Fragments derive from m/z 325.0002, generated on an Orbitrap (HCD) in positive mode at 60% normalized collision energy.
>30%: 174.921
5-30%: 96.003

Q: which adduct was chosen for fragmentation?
[M+H]+
Anyone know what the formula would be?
C13H13BrN2OS
Fragment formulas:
174.921 C5H4BrS+; 96.003 C5H4S+
Equivalents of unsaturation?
8
What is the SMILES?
Brc1ccc(CN2CC(Oc3ccncc3)C2)s1
